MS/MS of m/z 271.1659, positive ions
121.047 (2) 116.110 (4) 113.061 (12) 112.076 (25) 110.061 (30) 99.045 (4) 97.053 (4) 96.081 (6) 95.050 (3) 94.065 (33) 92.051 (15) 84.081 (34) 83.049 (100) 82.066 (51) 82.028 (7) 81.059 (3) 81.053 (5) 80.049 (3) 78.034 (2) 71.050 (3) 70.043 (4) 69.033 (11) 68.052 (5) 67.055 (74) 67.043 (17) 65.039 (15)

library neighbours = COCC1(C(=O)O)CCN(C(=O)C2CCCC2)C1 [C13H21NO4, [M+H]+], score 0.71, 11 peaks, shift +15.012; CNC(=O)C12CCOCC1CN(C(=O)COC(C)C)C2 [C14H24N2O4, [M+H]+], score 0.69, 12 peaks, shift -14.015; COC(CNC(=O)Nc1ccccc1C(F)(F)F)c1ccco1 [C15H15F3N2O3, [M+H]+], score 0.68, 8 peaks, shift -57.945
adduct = [M+H]+
formula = C13H22N2O4
diagnostic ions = 84.081 = tetrahydropyridinium (piperidine type)
smiles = CN(C(=O)N1CCC(C(=O)O)CC1)C1CCOCC1
instrument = Bruker timsTOF Pro 2
collision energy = 60 eV
ccs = 161.3
